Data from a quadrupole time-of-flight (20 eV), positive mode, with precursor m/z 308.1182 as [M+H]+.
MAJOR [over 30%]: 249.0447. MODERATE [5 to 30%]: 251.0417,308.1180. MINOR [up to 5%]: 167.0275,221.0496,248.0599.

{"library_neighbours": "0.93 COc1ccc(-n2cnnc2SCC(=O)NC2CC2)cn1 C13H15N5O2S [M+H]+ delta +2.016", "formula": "C13H17N5O2S", "fragments": "249.0447 C10H9N4O2S+, 221.0496 C9H9N4OS+", "groups": "amide; methoxy; thioether; pyridine", "smiles": "COc1ccc(-n2cnnc2SCC(=O)NC(C)C)cn1"}
